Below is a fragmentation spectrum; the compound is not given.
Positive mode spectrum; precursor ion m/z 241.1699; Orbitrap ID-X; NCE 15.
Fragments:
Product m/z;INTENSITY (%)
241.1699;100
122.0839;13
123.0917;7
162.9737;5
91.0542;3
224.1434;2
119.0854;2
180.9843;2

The [M+H]+ assignment implies a neutral mass of 241.1699 - 1.0073 = 240.1626 Da.
Formula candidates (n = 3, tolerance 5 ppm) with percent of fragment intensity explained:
C16H20N2 -0.1 ppm, 81%
C6H18F2N8 +1.6 ppm, 81%
C13H21FN2O -4.9 ppm, 81%
Tied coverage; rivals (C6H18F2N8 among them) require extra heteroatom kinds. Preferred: C16H20N2, -0.1 ppm, RDBE 8.
Proposed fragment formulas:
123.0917 C7H11N2+, loss of C9H10
122.0839 C7H10N2+, loss of C9H11
91.0542 C7H7+, loss of C9H14N2; benzyl/tropylium
Fragment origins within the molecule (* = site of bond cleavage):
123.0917 *Nc1ccc(C)cc1N
122.0839 *Nc1ccc(C)cc1N
91.0542 *Cc1ccccc1
Name: JSH-23; Formula: C16H20N2; SMILES: Cc1ccc(NCCCc2ccccc2)c(N)c1
